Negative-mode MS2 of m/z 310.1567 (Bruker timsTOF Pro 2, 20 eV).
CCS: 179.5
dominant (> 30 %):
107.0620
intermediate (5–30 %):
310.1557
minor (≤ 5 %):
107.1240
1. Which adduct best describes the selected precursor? [M-H]-
2. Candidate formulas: C18H21N3O2 (+1.9 ppm), C12H23F2N3O4 (-5.4 ppm), C10H26ClN7S (-6.2 ppm), C12H26ClN3O4 (+9.0 ppm); 26 CHNOPSFCl formulas within 10 ppm
3. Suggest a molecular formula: C18H21N3O2
4. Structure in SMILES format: c1(OC2CCC2)ccccc1CNC(=O)Nc1ccncc1C
5. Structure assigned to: 1-[(2-cyclobutoxyphenyl)methyl]-3-(3-methylpyridin-4-yl)urea
